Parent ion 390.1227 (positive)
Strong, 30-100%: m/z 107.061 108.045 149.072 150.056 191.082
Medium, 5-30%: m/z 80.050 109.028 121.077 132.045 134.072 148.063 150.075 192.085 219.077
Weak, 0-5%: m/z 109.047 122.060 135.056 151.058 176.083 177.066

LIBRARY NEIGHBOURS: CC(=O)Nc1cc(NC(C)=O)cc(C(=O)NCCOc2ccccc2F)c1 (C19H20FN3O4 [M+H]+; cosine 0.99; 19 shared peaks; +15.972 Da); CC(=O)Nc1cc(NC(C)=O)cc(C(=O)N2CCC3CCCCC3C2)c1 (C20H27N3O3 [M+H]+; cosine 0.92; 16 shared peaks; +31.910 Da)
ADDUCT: [M+H]+
NEUTRAL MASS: 389.1142
FORMULA: C19H20ClN3O4
FRAGMENTS: 191.082 C10H11N2O2+, 149.072 C8H9N2O+, 132.045 C8H6NO+
SMILES: N(C(C)=O)c1cc(NC(C)=O)cc(C(=O)NCCOc2ccc(Cl)cc2)c1
INSTRUMENT: Bruker timsTOF Pro 2
COLLISION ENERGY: 60 eV
CCS: 203.1
